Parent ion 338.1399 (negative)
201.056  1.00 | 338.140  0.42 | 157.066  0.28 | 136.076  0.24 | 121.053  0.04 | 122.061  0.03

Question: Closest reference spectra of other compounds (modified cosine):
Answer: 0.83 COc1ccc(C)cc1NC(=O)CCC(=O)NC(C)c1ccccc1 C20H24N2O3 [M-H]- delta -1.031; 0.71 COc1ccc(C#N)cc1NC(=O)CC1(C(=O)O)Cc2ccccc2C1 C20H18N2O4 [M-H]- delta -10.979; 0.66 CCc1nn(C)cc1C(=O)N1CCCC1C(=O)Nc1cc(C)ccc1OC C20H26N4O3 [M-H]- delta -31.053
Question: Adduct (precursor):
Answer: [M-H]-
Question: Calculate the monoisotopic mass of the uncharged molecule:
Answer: 339.1471
Question: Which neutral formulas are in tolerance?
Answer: C20H21NO4 (+0.3 ppm), C14H27Cl2N3O2 (-2.5 ppm), C15H22ClN5O2 (+2.9 ppm), C10H22ClF4N5O (+6.7 ppm); 47 CHNOPSFCl formulas within 10 ppm
Question: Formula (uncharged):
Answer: C20H21NO4
Question: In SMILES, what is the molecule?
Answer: COc1ccccc1N(C)C(=O)CC1(C(=O)O)Cc2ccccc2C1
Question: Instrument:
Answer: Bruker timsTOF Pro 2
Question: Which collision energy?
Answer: 20 eV
Question: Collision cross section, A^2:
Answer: 183.3
